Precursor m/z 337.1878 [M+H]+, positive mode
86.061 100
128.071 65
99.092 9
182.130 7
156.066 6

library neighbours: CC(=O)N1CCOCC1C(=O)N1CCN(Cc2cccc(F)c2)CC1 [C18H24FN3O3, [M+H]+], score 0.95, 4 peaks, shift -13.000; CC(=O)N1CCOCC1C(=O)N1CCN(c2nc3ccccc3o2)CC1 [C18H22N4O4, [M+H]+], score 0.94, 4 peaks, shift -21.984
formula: C16H24N4O4
fragments: 182.130 C9H16N3O+; 156.066 C7H10NO3+; 128.071 C6H10NO2+; 99.092 C5H11N2+; 86.061 C4H8NO+
name: 1-(3-{4-[(5-methyl-1,2-oxazol-3-yl)methyl]piperazine-1-carbonyl}morpholin-4-yl)ethan-1-one
smiles: CC(=O)N1CCOCC1C(=O)N1CCN(Cc2cc(C)on2)CC1
instrument: Bruker timsTOF Pro 2
collision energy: 40 eV
ccs: 176.6
